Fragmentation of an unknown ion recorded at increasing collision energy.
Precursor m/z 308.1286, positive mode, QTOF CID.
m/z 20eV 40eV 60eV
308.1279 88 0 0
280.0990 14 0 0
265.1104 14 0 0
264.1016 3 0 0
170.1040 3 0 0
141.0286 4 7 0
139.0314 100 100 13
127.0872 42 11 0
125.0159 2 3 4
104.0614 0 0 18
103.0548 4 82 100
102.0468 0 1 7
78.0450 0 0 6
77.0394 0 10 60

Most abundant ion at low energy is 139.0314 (C8H8Cl+); at high energy it is 103.0548 (C8H7+).
adduct	[M+H]+
fragments	280.0990 C12H15ClN5O+; 139.0314 C8H8Cl+; 103.0548 C8H7+; 77.0394 C6H5+
formula	C14H18ClN5O
smiles	Clc1ccc(CCn2nnnc2N2CCCOCC2)cc1
